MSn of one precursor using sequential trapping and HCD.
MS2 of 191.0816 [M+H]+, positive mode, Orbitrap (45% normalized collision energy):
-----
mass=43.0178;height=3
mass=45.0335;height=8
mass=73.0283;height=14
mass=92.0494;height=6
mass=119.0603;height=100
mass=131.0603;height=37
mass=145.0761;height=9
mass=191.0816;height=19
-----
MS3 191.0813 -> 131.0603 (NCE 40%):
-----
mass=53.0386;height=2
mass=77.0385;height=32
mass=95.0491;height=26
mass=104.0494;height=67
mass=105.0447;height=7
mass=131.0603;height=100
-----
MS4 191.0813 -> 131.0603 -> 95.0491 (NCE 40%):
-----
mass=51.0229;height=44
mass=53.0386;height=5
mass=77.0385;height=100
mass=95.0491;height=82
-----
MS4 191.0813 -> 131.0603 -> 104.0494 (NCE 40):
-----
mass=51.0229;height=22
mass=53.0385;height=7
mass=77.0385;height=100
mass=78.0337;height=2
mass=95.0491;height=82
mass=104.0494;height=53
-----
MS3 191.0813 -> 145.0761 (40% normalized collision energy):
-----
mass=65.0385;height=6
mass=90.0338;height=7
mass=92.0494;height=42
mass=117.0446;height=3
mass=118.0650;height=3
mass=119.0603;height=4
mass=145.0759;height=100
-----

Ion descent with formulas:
C10H11N2O2+ -(C2H4O2)-> C8H7N2+ -(CHN)-> C7H6N+
C10H11N2O2+ -(CH2O2)-> C9H9N2+
1. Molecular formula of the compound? C10H10N2O2
2. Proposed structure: O=C(O)CCn1cnc2ccccc21
